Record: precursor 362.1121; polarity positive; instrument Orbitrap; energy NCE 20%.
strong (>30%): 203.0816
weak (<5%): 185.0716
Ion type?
[M+H]+
Formulas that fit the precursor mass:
C14H20ClN3O6 (+2.1 ppm), C18H14F3N3O2 (+2.8 ppm), C11H25FN3O3PS2 (-3.0 ppm); 54 CHNOPSFCl formulas within 5 ppm
Which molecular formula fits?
C18H14F3N3O2
What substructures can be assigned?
amide; benzene ring; pyrazole; aryl fluoride
Propose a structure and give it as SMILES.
c1c(C(=O)Nc2ccc(OC(F)F)c(F)c2)nn(-c2ccccc2)c1C
